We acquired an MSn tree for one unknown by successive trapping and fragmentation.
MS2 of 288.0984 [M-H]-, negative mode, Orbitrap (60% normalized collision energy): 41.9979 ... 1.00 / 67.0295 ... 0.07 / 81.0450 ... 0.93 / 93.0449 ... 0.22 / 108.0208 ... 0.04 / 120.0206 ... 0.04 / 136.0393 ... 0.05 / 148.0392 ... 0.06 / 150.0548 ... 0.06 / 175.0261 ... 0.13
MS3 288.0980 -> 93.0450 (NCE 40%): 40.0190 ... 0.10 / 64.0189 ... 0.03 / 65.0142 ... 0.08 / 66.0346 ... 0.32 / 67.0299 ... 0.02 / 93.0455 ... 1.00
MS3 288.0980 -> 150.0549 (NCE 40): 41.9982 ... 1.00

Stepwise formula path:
C14H14N3O4- -(C9H9NO4)-> C5H5N2-
C14H14N3O4- -(C6H6N2O2)-> C8H8NO2-
Q: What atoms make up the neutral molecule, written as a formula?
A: C14H15N3O4
Q: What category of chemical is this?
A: Amino acids, peptides, and analogues
Q: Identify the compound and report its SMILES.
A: COc1ccc(C(=O)NC(Cc2cnc[nH]2)C(=O)O)cc1
Q: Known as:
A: 3-(1H-imidazol-4-yl)-2-[(4-methoxyphenyl)formamido]propanoic acid
